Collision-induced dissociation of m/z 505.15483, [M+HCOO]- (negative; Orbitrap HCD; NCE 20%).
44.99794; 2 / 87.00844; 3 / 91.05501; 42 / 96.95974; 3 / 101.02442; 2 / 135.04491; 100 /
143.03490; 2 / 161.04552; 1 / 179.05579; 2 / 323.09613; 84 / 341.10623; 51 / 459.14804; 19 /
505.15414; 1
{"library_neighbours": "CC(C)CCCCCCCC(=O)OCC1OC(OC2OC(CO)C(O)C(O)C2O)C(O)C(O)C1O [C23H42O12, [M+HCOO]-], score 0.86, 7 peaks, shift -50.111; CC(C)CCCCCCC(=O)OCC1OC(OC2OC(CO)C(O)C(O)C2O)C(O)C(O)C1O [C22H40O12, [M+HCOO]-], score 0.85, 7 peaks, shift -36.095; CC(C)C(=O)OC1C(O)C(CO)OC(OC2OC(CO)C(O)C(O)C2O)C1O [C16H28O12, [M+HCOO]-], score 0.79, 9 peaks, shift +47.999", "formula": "C20H28O12", "fragments": "459.14804 C20H27O12-, 135.04491 C8H7O2-, 91.05501 C7H7-", "class": "Carbohydrates and carbohydrate conjugates", "smiles": "O=C(Cc1ccccc1)OCC1OC(OC2OC(CO)C(O)C(O)C2O)C(O)C(O)C1O"}
